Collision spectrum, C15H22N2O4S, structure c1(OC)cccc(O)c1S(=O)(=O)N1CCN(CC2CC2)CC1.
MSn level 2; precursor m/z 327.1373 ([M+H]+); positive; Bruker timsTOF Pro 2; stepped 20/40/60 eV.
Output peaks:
```text
• 141.1392, 999 [C8H17N2+]
• 327.1378, 444 [C15H23N2O4S+]
• 98.0967, 187 [C6H12N+]
• 87.0917, 147 [C4H11N2+]
• 99.0926, 101 [C5H11N2+]
• 125.1079, 68 [C7H13N2+]
• 97.0761, 45 [C5H9N2+]
• 85.0758, 33 [C4H9N2+]
• 111.0918, 24 [C6H11N2+]
• 70.0651, 23 [C4H8N+]
• 96.0808, 21 [C6H10N+]
```
CCS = 172.2
